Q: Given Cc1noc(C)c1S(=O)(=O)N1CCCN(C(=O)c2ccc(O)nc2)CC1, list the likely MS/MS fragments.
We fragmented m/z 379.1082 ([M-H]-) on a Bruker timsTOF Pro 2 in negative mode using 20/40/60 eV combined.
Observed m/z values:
94.030 | 3% C5H4NO-; 99.093 | 4% C5H11N2-
163.053 | 4% C5H11N2O2S-; 218.095 | 4% C11H12N3O2-
220.109 | 58% C11H14N3O2-; 258.092 | 29% C10H16N3O3S-
379.108 | 100% C16H19N4O5S-
Collision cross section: 190.5
